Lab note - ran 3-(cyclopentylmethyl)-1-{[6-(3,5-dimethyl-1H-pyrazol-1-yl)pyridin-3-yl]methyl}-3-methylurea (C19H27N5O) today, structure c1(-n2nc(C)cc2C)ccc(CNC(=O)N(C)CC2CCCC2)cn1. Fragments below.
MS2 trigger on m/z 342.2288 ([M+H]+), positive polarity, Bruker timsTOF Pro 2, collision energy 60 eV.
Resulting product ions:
peak_list = [(229.1090,1.00),(144.0810,0.64),(146.0850,0.55),(185.0732,0.50),(159.0944,0.45),(187.1113,0.35),(133.0406,0.29),(143.0728,0.28),(105.0467,0.16),(188.0826,0.16)]
Ion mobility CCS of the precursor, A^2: 193.1
